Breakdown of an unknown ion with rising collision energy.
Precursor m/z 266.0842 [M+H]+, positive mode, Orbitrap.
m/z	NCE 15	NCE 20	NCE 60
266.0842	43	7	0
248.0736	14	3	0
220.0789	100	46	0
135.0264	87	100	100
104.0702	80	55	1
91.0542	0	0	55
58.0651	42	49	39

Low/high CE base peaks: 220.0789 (C12H14NOS+) / 135.0264 (C8H7S+).
Question: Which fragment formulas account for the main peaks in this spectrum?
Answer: 248.0736 C13H14NO2S+, 220.0789 C12H14NOS+, 135.0264 C8H7S+, 104.0702 C4H10NO2+, 91.0542 C7H7+, 58.0651 C3H8N+
Question: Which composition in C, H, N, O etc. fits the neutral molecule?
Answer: C13H15NO3S
Question: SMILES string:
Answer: CC(C)(NC(=O)C1CSc2ccccc21)C(=O)O
